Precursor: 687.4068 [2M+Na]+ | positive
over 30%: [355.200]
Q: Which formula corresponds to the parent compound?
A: C19H28N2O3
Q: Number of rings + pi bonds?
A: 7
Q: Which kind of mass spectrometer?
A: Bruker timsTOF Pro 2
Q: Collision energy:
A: 60 eV
Q: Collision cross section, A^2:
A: 263.3
